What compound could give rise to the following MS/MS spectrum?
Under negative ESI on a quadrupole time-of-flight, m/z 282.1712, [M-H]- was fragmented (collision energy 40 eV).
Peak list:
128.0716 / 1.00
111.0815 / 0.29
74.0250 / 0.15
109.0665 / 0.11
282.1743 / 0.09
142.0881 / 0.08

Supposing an [M-H]- ion, M works out to 282.1712 + 1.0073 = 283.1785 Da.
formula_candidates=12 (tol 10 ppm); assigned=C15H25NO4; error=+0.4 ppm; rdbe=4
Sub-formulas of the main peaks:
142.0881 C7H12NO2-, loss of C8H12O2
128.0716 C6H10NO2-, loss of C9H14O2
111.0815 C7H11O-, loss of C8H13NO3
109.0665 C7H9O-, loss of C8H15NO3
74.0250 C2H4NO2-, loss of C13H20O2
Putative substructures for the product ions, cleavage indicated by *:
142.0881 *OCC(=O)N1CCC(*)CC1
128.0716 *N1CCC(C(=O)O)CC1
111.0815 *OC1CCCC(C)C1
109.0665 *COC1CCCC(*)C1
These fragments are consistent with 1-{2-[(3-methylcyclohexyl)oxy]acetyl}piperidine-4-carboxylic acid, C15H25NO4 (CC1CCCC(OCC(=O)N2CCC(C(=O)O)CC2)C1).
